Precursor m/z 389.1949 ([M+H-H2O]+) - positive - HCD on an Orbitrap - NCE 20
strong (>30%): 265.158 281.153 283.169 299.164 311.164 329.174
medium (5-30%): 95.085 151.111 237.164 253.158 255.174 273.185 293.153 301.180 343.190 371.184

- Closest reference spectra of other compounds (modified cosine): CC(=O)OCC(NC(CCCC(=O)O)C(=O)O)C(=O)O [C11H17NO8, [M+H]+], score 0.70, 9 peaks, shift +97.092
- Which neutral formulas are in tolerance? C13H27ClF4N8 (-0.4 ppm), C22H30O7 (-2.4 ppm), C18H26F4N4O2 (-2.5 ppm), C20H30ClF3N2O (-4.2 ppm), C16H34ClF2N2O3P (+4.5 ppm); 52 CHNOPSFCl formulas within 5 ppm
- Based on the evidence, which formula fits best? C22H30O7
- Which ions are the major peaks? 329.174 C20H25O4+; 311.164 C20H23O3+; 299.164 C19H23O3+; 283.169 C19H23O2+; 281.153 C19H21O2+
- How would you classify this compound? Lipids and lipid-like molecules > Prenol lipids
- Classification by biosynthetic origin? Terpenoids > Diterpenoids
- Proposed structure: C1(=O)C(=C)C2CCC3C45COC(O)(C(O)C4C(C)(C)CCC5OC(C)=O)C13C2O
- Best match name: Lasiokaurin
- Taxonomic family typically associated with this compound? Lamiaceae
